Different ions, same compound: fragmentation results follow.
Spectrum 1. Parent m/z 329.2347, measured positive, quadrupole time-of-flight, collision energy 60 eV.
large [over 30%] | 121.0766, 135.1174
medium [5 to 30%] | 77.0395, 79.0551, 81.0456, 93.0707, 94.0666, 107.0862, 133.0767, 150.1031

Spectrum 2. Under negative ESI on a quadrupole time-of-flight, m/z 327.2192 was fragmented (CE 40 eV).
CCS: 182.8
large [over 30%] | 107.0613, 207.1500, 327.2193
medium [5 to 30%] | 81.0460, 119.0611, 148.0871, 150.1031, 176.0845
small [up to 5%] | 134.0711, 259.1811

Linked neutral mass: 328.2274 from 329.2347 as [M+H]+; 328.2265 from 327.2192 as [M-H]-
FORMULA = C19H28N4O
FRAGMENTS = from the [M-H]- precursor, 207.1500 C12H19N2O-, 176.0845 C9H10N3O-, 148.0871 C8H10N3-, 107.0613 C6H7N2-, 81.0460 C4H5N2-
SMILES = O=C(CN1CCCC1c1ccn[nH]1)NC1C2CC3CC(C2)CC1C3
